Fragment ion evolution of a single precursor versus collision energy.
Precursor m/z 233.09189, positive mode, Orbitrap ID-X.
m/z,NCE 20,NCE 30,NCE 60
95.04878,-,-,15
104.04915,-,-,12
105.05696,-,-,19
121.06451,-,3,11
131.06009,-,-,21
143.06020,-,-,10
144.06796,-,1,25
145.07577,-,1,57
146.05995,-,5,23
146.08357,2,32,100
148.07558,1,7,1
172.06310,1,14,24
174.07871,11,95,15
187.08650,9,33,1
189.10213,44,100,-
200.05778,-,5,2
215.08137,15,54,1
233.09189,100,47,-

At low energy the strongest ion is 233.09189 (C12H13N2O3+), but at high energy 146.08357 (C9H10N2+) outgrows it.
1. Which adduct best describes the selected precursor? [M+H]+
2. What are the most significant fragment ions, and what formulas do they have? 215.08137 C12H11N2O2+; 189.10213 C11H13N2O+; 187.08650 C11H11N2O+; 174.07871 C10H10N2O+; 172.06310 C10H8N2O+; 146.08357 C9H10N2+; 145.07577 C9H9N2+; 144.06796 C9H8N2+
3. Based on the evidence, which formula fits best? C12H12N2O3
4. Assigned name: 1-(4-methoxyphenyl)-5-methyl-1H-pyrazole-3-carboxylic acid
5. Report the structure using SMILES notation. COc1ccc(-n2nc(C(=O)O)cc2C)cc1
